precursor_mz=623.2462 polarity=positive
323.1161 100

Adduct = [2M+Na]+
Neutral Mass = 300.1274
Formula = C17H17FN2O2
Instrument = Bruker timsTOF Pro 2
Collision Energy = 20 eV
Ccs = 221.2
